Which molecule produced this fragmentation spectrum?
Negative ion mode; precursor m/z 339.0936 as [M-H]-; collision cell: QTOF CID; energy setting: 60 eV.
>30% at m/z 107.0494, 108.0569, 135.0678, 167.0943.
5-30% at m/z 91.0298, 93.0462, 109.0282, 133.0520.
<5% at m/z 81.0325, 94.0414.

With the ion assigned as [M-H]-, the free molecule has mass 339.0936 + 1.0073 = 340.1009.
Formula: C14H17FN4O3S, +1.0 ppm, RDBE 8 (one of 89 candidates at 10 ppm).
Fragment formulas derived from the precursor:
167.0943 C7H11N4O-, loss of C7H5FO2S
135.0678 C6H7N4-, loss of C8H9FO3S
133.0520 C6H5N4-, loss of C8H11FO3S
108.0569 C5H6N3-, loss of C9H10FNO3S
93.0462 C5H5N2-, loss of C9H11FN2O3S
91.0298 C5H3N2-, loss of C9H13FN2O3S
Fragment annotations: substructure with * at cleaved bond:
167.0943 *N1CC(OC)C(c2c[nH]nn2)C1
135.0678 *C1CN(*)CC1c1c[nH]nn1
133.0520 *C1CN(*)CC1c1c[nH]nn1
This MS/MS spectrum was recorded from COC1CN(S(=O)(=O)Cc2ccc(F)cc2)CC1c1c[nH]nn1, which has the formula C14H17FN4O3S.
